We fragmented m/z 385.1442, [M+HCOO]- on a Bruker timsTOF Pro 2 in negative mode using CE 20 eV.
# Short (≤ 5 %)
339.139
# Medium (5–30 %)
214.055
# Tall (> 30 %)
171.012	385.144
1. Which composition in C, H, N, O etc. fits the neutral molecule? C16H24N2O4S
2. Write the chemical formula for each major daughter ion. 214.055 C9H12NO3S-, 171.012 C7H7O3S-
3. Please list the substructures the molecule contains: sulfone, urea, benzene ring
4. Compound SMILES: CS(=O)(=O)c1ccc(OCCNC(=O)NC2CCCCC2)cc1
